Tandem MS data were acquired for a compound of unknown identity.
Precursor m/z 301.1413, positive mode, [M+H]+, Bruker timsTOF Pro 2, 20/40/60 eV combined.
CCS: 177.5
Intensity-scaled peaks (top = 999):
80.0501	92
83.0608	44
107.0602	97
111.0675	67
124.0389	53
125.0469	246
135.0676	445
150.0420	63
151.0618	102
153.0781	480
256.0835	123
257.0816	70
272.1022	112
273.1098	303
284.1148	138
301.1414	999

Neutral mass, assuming [M+H]+: 301.1413 - 1.0073 = 300.1340 Da.
Mass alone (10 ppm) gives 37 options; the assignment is C14H16N6O2, error +1.8 ppm, RDBE 10.
Breaking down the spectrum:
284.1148 C14H14N5O2+, loss of ammonia (H3N)
273.1098 C12H13N6O2+, loss of ethylene (C2H4)
272.1022 C12H12N6O2+, loss of C2H5
256.0835 C12H10N5O2+, loss of dimethylamine or ethylamine (C2H7N)
150.0420 C5H4N5O+, loss of C9H13NO
111.0675 C4H7N4+, loss of C10H10N2O2
The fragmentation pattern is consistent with CCNc1n[nH]c(N)c1-c1nc(-c2ccc(OC)cc2)no1, formula C14H16N6O2.
